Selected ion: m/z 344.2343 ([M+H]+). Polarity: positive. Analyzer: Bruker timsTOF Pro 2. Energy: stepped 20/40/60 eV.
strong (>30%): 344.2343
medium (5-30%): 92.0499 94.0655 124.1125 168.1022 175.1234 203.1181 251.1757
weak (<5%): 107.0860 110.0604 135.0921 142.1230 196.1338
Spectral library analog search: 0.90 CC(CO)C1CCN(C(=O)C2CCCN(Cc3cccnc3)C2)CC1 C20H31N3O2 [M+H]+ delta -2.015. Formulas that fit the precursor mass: C20H29N3O2 (+3.0 ppm), C14H31F2N3O4 (-3.6 ppm), C17H33N3O2S (-6.8 ppm); 19 CHNOPSFCl formulas within 10 ppm. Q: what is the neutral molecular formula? C20H29N3O2. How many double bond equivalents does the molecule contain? 8. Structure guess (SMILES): O=C(C1CCCN(Cc2cccnc2)C1)N1CC2CCC(O)CC2C1.
